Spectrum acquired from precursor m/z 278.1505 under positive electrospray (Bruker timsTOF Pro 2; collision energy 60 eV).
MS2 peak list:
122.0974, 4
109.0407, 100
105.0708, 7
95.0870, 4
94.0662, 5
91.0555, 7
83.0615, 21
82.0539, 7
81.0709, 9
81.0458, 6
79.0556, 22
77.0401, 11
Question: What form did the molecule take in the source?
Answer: [M+H]+
Question: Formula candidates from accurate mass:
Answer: C11H20FN3O4 (-2.0 ppm), C14H19N3O3 (+2.1 ppm), C12H21F2N3S (+2.9 ppm), C8H20N7O2P (+5.8 ppm); 11 CHNOPSFCl formulas within 10 ppm
Question: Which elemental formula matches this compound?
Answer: C14H19N3O3
Question: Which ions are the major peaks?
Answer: 109.0407 C5H5N2O+; 83.0615 C4H7N2+; 79.0556 C6H7+
Question: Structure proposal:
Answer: Cn1nccc1C(=O)N1C(C(=O)O)CC2CCCCC21
